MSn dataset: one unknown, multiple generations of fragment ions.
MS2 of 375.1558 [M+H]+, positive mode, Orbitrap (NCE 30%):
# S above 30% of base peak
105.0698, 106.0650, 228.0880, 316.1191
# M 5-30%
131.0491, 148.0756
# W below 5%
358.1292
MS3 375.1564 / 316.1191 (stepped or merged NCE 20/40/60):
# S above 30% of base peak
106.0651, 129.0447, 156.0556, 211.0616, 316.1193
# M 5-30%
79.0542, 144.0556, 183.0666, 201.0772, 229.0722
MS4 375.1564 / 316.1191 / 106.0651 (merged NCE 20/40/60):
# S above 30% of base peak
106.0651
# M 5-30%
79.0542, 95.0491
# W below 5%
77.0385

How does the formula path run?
C20H19N6O2+, minus C2H5NO gives C18H14N5O+, minus C11H6N4O gives C7H8N+
{"formula": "C20H18N6O2", "smiles": "NC(=O)CC(Nc1nc2c(cnn2-c2ccccc2)c(=O)[nH]1)c1ccccc1"}
